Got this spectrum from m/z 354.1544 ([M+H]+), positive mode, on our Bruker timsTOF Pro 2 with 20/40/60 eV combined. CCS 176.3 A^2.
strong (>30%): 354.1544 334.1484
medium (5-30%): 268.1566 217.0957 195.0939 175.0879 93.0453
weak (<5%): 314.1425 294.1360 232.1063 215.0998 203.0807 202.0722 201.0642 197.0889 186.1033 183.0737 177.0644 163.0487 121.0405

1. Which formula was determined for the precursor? C16H19F3N5O+
2. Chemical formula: C16H18F3N5O
3. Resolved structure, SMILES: Cc1cnc(C(=O)N2CCCC(c3nc(C(F)(F)F)cn3C)C2)cn1
